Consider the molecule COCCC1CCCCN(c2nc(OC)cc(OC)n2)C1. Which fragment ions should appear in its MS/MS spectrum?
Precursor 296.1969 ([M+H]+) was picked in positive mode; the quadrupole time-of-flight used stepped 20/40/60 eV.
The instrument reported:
abundant [> 30 %]: 296.1990 | less abundant [5–30 %]: 139.0508, 156.0772, 168.0772, 182.0929, 264.1712 | low abundance [≤ 5 %]: 100.0398, 194.0930, 208.1084
